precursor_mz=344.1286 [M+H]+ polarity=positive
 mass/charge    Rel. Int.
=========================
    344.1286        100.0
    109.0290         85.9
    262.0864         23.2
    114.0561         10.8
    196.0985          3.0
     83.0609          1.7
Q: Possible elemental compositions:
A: C15H17N7OS (-0.6 ppm), C14H21N3O5S (+3.3 ppm), C10H21N3O10 (-4.0 ppm), C9H17ClF3N9 (-10.0 ppm); 67 CHNOPSFCl formulas within 10 ppm
Q: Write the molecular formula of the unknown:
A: C14H21N3O5S
Q: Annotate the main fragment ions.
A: 262.0864 C9H16N3O4S+, 109.0290 C6H5O2+
Q: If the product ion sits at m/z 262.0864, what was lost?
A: C5H6O
Q: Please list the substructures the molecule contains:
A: amide; sulfonamide; piperazine; morpholine; furan
Q: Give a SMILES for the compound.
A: Cc1ccoc1C(=O)N1CCN(S(=O)(=O)N2CCOCC2)CC1
Q: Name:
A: 4-{[4-(3-methylfuran-2-carbonyl)piperazin-1-yl]sulfonyl}morpholine
Q: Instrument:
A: Bruker timsTOF Pro 2
Q: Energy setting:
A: 20 eV
Q: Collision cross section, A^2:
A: 173.8
